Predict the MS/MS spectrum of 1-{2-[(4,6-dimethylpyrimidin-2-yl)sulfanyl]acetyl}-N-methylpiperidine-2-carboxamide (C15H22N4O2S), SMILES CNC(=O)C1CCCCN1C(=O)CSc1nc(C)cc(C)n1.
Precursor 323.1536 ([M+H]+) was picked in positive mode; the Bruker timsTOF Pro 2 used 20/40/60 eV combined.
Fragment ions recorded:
- 84.081	11 <C5H10N+>
- 94.065	31 <C6H8N+>
- 107.061	2 <C6H7N2+>
- 119.061	4 <C7H7N2+>
- 136.022	3 <C7H6NS+>
- 143.118	5 <C7H15N2O+>
- 153.049	98 <C7H9N2S+>
- 155.045	5
- 181.044	100 <C8H9N2OS+>
- 183.040	6
- 264.117	6 <C13H18N3OS+>
- 292.112	27 <C14H18N3O2S+>
- 294.111	2
Ion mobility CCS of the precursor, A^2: 173.7
